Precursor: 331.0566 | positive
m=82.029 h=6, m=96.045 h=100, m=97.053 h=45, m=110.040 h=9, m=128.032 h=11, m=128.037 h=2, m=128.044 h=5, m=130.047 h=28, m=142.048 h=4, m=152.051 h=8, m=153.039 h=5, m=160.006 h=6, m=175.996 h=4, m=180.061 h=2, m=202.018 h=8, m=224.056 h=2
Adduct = [M+H]+
Formula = C13H12F2N2O4S
Fragments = 130.047 C6H6F2N+, 97.053 C5H7NO+, 96.045 C5H6NO+
Rdbe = 8
Smiles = Cc1cc(CS(=O)(=O)CC(=O)Nc2ccc(F)cc2F)on1
Instrument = Bruker timsTOF Pro 2
Collision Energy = 40 eV
Ccs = 170.8
